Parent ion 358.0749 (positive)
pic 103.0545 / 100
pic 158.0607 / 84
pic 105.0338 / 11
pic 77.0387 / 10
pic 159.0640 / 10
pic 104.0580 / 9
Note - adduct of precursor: [M+H]+
What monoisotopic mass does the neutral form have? 357.0671
Determine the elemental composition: C18H15NO5S
What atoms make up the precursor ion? C18H16NO5S+
Assign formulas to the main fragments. 158.0607 C10H8NO+, 105.0338 C7H5O+, 77.0387 C6H5+
Assigned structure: c1(-c2cnc(COC(=O)c3ccc(S(C)(=O)=O)cc3)o2)ccccc1
Identify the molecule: (5-phenyl-1,3-oxazol-2-yl)methyl 4-methanesulfonylbenzoate
Which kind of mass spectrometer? Bruker timsTOF Pro 2
Energy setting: stepped 20/40/60 eV
Collision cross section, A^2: 192.9
